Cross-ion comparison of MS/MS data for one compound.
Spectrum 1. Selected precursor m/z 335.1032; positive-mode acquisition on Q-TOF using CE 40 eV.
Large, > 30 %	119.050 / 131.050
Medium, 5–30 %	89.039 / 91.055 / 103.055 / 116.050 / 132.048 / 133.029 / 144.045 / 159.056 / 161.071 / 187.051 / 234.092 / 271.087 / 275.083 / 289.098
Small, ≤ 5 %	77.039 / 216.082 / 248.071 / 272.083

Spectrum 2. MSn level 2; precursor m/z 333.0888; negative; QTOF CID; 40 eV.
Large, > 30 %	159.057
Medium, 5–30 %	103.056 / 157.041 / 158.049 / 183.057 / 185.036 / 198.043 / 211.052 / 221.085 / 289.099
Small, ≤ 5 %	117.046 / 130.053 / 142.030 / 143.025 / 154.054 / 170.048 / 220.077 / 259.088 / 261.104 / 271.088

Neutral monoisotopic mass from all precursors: 334.0959 from 335.1032 as [M+H]+, 334.0961 from 333.0888 as [M-H]-.
Question: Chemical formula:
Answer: C19H14N2O4
Question: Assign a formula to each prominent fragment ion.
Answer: from the [M-H]- precursor, 289.099 C18H13N2O2-; 185.036 C10H5N2O2-; 183.057 C11H7N2O-; 159.057 C9H7N2O-; 158.049 C9H6N2O-
Question: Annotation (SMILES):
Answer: O=C1OC(C(=O)Nc2cccc(-c3cnco3)c2)Cc2ccccc21
